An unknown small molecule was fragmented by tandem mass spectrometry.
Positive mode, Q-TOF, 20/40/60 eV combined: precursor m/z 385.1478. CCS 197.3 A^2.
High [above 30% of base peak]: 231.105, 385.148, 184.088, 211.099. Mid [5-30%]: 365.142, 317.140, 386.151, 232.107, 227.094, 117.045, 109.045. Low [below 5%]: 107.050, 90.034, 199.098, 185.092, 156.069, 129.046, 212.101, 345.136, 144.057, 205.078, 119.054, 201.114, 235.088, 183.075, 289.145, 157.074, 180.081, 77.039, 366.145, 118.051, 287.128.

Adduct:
[M+H]+
What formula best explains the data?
C20H18F2N4O2
Propose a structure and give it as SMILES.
O=C(Cc1ccccc1OC(F)F)Nc1cccc(-c2nc(C3CC3)n[nH]2)c1
